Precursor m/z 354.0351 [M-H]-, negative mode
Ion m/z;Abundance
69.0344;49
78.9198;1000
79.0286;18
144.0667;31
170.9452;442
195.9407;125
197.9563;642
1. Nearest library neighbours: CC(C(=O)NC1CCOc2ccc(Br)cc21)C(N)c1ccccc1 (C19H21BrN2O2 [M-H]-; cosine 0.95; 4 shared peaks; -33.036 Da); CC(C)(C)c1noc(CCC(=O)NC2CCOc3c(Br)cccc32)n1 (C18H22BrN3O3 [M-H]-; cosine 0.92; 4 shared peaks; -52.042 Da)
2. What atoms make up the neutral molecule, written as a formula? C15H18BrNO4
3. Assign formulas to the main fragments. 197.9563 C7H5BrNO-; 195.9407 C7H3BrNO-; 170.9452 C6H4BrO-; 78.9198 Br-; 69.0344 C4H5O-
4. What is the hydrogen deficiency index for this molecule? 7
5. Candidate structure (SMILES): O=C(NC1CCOc2c(Br)cccc21)C1(O)CCOCC1
6. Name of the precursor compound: N-(8-bromo-3,4-dihydro-2H-1-benzopyran-4-yl)-4-hydroxyoxane-4-carboxamide
7. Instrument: Bruker timsTOF Pro 2
8. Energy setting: 60 eV
9. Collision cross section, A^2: 174.7
